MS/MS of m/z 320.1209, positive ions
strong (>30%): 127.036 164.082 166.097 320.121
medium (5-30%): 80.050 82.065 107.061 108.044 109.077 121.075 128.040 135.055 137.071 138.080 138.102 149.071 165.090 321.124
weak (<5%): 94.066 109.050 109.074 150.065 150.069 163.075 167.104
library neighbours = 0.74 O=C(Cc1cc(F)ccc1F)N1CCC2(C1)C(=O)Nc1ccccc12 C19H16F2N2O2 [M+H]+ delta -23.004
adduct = [M+H]+
neutral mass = 319.1132
formula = C16H15F2N3O2
fragments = 166.097 C8H12N3O+, 149.071 C8H9N2O+, 137.071 C7H9N2O+, 135.055 C7H7N2O+, 127.036 C7H5F2+, 121.075 C7H9N2+, 108.044 C6H6NO+, 107.061 C6H7N2+
rdbe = 10
smiles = Cn1nc2c(cc1=O)CN(C(=O)Cc1cccc(F)c1F)CC2
instrument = Bruker timsTOF Pro 2
collision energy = 40 eV
ccs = 164.5
